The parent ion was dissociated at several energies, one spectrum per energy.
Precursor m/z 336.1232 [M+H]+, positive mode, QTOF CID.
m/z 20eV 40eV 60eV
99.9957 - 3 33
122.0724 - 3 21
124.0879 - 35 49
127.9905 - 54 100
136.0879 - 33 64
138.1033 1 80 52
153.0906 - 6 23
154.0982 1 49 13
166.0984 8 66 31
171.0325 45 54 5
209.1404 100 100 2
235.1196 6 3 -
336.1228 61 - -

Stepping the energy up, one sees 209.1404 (C10H17N4O+) lose its lead to 127.9905 (C5H3ClNO+).
{"fragments": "209.1404 C10H17N4O+, 171.0325 C7H8ClN2O+, 154.0982 C7H12N3O+, 138.1033 C7H12N3+, 127.9905 C5H3ClNO+, 124.0879 C6H10N3+, 99.9957 C4H3ClN+", "formula": "C15H18ClN5O2", "smiles": "CN(C)c1nccc(C2CN(C(=O)c3cc(Cl)c[nH]3)CCO2)n1"}
